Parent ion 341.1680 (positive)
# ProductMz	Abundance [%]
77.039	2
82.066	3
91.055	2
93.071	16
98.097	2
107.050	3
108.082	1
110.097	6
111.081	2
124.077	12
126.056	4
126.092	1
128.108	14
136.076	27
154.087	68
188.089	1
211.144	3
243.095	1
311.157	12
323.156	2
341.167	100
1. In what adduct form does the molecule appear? [M+H]+
2. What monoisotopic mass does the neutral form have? 340.1598
3. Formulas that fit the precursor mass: C17H22F2N2O3 (+2.6 ppm), C12H23ClF2N6O (+5.1 ppm), C11H25ClN6O4 (-5.5 ppm), C19H29ClOS (-6.0 ppm), C12H25FN4O4S (+7.8 ppm); 45 CHNOPSFCl formulas within 10 ppm
4. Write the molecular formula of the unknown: C17H22F2N2O3
5. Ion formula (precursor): C17H23F2N2O3+
6. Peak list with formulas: 311.157 C16H21F2N2O2+, 211.144 C11H19N2O2+, 128.108 C7H14NO+, 110.097 C7H12N+
7. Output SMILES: CC(COc1ccc(F)cc1F)NC(=O)N1CCC2(CCO2)CC1
8. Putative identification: N-[1-(2,4-difluorophenoxy)propan-2-yl]-1-oxa-7-azaspiro[3.5]nonane-7-carboxamide
9. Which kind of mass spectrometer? Bruker timsTOF Pro 2
10. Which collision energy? 20 eV
11. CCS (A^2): 180.4
